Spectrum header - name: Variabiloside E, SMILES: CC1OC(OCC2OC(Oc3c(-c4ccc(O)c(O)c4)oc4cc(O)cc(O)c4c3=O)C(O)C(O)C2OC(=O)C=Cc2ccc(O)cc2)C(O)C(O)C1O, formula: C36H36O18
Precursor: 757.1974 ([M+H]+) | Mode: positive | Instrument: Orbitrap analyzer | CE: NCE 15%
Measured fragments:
111.0442 = 2 [C6H7O2+]
147.0442 = 100 [C9H7O2+]
165.0549 = 35 [C9H9O3+]
257.0810 = 18 [C15H13O4+]
275.0919 = 5 [C15H15O5+]
287.0552 = 4 [C15H11O6+]
291.0869 = 5 [C15H15O6+]
293.1024 = 5 [C15H17O6+]
303.0504 = 19 [C15H11O7+]
309.0973 = 25 [C15H17O7+]
401.1227 = 2 [C21H21O8+]
419.1334 = 7 [C21H23O9+]
449.1076 = 2 [C21H21O11+]
